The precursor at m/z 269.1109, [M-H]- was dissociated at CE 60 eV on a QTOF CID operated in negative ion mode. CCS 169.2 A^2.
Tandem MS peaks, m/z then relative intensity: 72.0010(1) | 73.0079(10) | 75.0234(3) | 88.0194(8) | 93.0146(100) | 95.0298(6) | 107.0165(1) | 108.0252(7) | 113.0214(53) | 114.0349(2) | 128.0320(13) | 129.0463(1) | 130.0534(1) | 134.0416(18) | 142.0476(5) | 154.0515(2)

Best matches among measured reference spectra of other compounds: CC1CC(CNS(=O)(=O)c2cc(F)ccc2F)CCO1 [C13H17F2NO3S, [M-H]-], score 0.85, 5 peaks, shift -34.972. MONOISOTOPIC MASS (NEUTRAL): 270.1180. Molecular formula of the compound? C13H16F2N2O2. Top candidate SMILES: O=C(O)CCN1CCN(c2cc(F)ccc2F)CC1.
